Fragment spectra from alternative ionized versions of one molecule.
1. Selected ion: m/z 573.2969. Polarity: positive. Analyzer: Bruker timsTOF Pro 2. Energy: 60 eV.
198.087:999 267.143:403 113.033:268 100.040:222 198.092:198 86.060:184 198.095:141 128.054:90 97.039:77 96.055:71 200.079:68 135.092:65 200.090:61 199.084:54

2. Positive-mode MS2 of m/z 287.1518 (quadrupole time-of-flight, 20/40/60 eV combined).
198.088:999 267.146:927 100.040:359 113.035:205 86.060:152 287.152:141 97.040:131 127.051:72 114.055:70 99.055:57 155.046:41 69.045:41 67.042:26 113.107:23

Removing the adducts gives 286.1448 from 573.2969 as [2M+H]+; 286.1445 from 287.1518 as [M+H]+.
Question: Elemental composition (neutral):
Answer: C12H19FN4O3
Question: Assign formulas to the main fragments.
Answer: from the [M+H]+ precursor, 267.146 C12H19N4O3+, 198.088 C8H12N3O3+, 113.035 C4H5N2O2+, 100.040 C4H6NO2+, 86.060 C4H8NO+
Question: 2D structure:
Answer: Cc1noc(COCC(=O)N2CCNCC(C)(F)C2)n1
